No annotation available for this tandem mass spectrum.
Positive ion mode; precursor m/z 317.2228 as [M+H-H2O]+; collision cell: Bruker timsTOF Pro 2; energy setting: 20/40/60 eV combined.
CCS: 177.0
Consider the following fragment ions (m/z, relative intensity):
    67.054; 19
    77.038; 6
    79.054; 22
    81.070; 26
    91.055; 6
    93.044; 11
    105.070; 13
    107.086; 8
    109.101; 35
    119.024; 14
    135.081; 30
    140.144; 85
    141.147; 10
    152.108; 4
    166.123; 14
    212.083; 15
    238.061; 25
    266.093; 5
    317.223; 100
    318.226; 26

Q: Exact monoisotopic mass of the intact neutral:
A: 334.2256
Q: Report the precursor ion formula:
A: C19H29N2O2+
Q: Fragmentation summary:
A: 140.144 C9H18N+, 135.081 C9H11O+, 109.101 C8H13+, 81.070 C6H9+, 79.054 C6H7+
Q: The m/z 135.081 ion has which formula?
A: C9H11O+
Q: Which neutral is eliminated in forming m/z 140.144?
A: C10H11NO2
Q: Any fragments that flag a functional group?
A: 91.055 = benzyl/tropylium, 77.038 = phenyl
Q: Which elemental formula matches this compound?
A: C19H30N2O3
Q: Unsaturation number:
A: 6
Q: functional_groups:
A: alcohol, methoxy, urea, benzene ring
Q: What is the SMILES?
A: COc1ccccc1CCNC(=O)N(C)CC1(O)CCCCCC1
